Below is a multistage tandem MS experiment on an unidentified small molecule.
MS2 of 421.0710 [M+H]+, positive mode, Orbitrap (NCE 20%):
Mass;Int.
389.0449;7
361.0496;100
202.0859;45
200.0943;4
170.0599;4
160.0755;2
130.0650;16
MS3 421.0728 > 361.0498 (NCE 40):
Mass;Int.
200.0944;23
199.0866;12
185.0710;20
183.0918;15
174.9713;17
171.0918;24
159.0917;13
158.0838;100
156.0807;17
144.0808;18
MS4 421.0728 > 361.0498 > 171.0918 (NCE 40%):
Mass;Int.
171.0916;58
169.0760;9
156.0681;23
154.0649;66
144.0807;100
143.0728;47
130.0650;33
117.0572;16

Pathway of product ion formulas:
C20H19Cl2N2O4+ -(C2H4O2)-> C18H15Cl2N2O2+ -(C7H4Cl2O2)-> C11H11N2+
Elemental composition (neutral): C20H18Cl2N2O4. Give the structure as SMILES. COC(=O)C(Cc1c[nH]c2ccccc12)NC(=O)COc1ccc(Cl)cc1Cl.
